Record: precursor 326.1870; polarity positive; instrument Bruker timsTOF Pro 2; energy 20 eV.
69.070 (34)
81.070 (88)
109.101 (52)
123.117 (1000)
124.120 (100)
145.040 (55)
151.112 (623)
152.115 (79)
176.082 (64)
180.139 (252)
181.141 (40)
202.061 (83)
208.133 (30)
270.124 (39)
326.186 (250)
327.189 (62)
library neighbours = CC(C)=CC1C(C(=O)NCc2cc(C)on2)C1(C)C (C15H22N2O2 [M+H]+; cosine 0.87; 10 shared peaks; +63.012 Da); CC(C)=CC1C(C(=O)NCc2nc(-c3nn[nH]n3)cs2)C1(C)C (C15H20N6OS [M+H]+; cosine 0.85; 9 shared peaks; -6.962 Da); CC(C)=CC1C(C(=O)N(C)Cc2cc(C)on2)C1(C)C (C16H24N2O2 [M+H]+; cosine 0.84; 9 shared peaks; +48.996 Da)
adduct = [M+H]+
neutral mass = 325.1790
candidate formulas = C19H23N3O2 (+2.1 ppm), C18H28ClNO2 (-3.5 ppm), C11H28ClN7S (-5.6 ppm), C16H27N3O2S (-8.2 ppm), C12H28FN5S2 (+8.3 ppm); 27 CHNOPSFCl formulas within 10 ppm
formula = C19H23N3O2
precursor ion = C19H24N3O2+
fragments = 180.139 C11H18NO+; 151.112 C10H15O+; 123.117 C9H15+
diagnostic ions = 69.070 = prenyl cation
smiles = CC(C)=CC1C(C(=O)NCc2nc(-c3ccccc3)no2)C1(C)C
name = 2,2-dimethyl-3-(2-methylprop-1-en-1-yl)-N-[(3-phenyl-1,2,4-oxadiazol-5-yl)methyl]cyclopropane-1-carboxamide
